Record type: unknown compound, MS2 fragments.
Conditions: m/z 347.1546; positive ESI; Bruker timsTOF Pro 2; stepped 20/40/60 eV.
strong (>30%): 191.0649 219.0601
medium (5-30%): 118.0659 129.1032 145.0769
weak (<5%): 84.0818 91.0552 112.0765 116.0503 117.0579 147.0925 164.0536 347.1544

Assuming [M+H]+, what neutral mass results? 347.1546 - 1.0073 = 346.1473 Da.
At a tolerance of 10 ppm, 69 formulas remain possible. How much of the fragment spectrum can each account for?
C17H22N4O2S +2.8 ppm, 100%
C15H24FN2O4P +4.5 ppm, 99%
C14H20F2N4O4 +6.0 ppm, 100%
The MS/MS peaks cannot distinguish C17H22N4O2S from C14H20F2N4O4. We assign C17H22N4O2S (+2.8 ppm error, RDBE 9).
Fragment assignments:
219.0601 C11H11N2OS+, loss of C6H12N2O
191.0649 C10H11N2S+, loss of C7H12N2O2
147.0925 C9H11N2+, loss of C8H12N2O2S
145.0769 C9H9N2+, loss of C8H14N2O2S
129.1032 C6H13N2O+, loss of C11H10N2OS
118.0659 C8H8N+, loss of C9H15N3O2S
Fragment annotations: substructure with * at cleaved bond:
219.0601 *C(=O)CSc1nc(C)c(C)c(C)c1C#N
191.0649 *CSc1nc(C)c(C)c(C)c1C#N
147.0925 *c1nc(C)c(C)c(C)c1C#N
145.0769 *c1nc(C)c(C)c(C)c1C#N
Structure: Cc1nc(SCC(=O)N2CCCC(C(N)=O)C2)c(C#N)c(C)c1C (C17H22N4O2S).
